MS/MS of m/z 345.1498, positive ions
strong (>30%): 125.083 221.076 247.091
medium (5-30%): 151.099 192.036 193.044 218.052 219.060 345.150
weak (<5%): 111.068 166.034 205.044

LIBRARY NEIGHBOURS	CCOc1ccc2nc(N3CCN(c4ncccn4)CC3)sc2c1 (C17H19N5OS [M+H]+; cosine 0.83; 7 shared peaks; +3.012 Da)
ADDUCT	[M+H]+
CANDIDATE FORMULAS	C16H20N6OS (+1.7 ppm), C14H22FN4O3P (+3.4 ppm), C11H26FN4O3PS (-6.4 ppm); 67 CHNOPSFCl formulas within 10 ppm
FORMULA	C16H20N6OS
SMILES	CCOc1ccc2nc(N3CCN(c4nncn4C)CC3)sc2c1
INSTRUMENT	Bruker timsTOF Pro 2
COLLISION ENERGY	40 eV
CCS	180.9
